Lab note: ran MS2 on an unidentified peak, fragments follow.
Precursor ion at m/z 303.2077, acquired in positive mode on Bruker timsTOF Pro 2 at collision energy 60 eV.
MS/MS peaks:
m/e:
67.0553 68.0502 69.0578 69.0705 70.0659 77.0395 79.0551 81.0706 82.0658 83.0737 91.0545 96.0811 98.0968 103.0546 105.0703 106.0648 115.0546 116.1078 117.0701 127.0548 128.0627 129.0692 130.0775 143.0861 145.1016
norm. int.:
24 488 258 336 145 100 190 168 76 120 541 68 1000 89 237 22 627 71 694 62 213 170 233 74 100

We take [M+H]+, so the intact neutral weighs 303.2077 - 1.0073 = 302.2004 Da.
12 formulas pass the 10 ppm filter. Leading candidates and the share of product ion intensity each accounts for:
C15H27FN2O3 -0.5 ppm, 49%
C11H26N8S +1.0 ppm, 61%
C18H26N2O2 +3.3 ppm, 97%
C11H23FN8O +8.4 ppm, 70%
C13H24F2N6 -8.7 ppm, 71%
The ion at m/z 116.1078 discriminates the candidates: C18H26N2O2 gives C6H14NO+, while C13H24F2N6 offers no subformula.
The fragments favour C18H26N2O2 (+3.3 ppm; RDBE 7).
Product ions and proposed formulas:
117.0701 C9H9+, loss of C9H18N2O2
115.0546 C9H7+, loss of C9H20N2O2
98.0968 C6H12N+, loss of C12H15NO2
91.0545 C7H7+, loss of C11H20N2O2; benzyl/tropylium
69.0705 C5H9+, loss of C13H18N2O2
69.0578 C4H7N+, loss of C14H20NO2
68.0502 C4H6N+, loss of C14H21NO2
Parts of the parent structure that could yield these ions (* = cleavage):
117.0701 *C1Cc2ccccc2C1
115.0546 *C1Cc2ccccc2C1
98.0968 *C(C)C1CCN(*)C1
69.0578 *C1CCN(*)C1
The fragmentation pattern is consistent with CC(O)C1CCN(C(=O)NCCC2Cc3ccccc3C2)C1, formula C18H26N2O2.
